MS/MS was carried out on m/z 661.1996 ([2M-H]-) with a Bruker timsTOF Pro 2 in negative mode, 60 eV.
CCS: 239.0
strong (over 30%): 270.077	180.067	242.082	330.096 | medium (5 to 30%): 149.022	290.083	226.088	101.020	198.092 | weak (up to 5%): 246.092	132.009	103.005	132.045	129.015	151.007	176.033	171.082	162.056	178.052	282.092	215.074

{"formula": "C15H16F3NO4", "fragments": "330.096 C15H15F3NO4-, 270.077 C15H12NO4-, 242.082 C14H12NO3-, 180.067 C9H10NO3-, 149.022 C6H4F3O-", "groups": "carboxylic acid, amide, furan, trifluoromethyl", "smiles": "Cc1occ(C(F)(F)F)c1C(=O)NC1CC2CC(C(=O)O)CC21"}
